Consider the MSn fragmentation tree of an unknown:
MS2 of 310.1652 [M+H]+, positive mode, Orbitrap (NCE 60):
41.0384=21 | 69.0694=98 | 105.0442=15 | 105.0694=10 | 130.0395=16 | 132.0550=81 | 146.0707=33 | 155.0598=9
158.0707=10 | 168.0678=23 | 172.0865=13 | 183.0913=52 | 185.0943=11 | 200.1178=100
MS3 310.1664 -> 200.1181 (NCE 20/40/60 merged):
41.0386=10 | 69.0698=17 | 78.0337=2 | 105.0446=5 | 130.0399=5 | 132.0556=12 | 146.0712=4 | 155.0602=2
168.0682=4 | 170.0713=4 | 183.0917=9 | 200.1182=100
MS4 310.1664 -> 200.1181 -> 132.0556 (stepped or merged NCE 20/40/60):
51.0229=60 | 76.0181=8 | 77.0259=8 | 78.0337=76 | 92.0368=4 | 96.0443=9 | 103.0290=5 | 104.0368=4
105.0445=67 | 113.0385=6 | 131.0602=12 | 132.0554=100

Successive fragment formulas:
C17H20N5O+ -(C5H6N2O)-> C12H14N3+ -(C5H8)-> C7H6N3+
Elemental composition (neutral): C17H19N5O. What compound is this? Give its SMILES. Cc1ccc(OCC2CCN(c3ncccc3C#N)CC2)nn1.
